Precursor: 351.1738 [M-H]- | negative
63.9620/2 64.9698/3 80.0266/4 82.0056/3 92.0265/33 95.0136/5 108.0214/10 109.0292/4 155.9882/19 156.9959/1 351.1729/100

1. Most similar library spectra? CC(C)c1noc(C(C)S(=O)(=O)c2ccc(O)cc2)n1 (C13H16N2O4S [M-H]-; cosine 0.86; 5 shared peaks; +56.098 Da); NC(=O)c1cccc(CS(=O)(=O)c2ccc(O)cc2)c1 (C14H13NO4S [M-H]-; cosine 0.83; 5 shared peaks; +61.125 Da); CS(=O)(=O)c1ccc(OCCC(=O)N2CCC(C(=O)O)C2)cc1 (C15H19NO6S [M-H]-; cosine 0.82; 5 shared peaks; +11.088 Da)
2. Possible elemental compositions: C18H28N2O3S (-2.8 ppm), C18H25F5O (-4.2 ppm), C8H24ClF3N10 (-4.3 ppm), C26H24O (-4.7 ppm); 25 CHNOPSFCl formulas within 5 ppm
3. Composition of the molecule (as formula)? C18H28N2O3S
4. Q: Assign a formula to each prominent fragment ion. 155.9882 C6H4O3S-, 92.0265 C6H4O-
5. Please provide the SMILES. CC1CCN(CCC2CCCN2S(=O)(=O)c2cccc(O)c2)CC1
6. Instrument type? Orbitrap ID-X, MSn scans merged into one pseudo-MS2
7. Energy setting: merged NCE 20/40/45/60
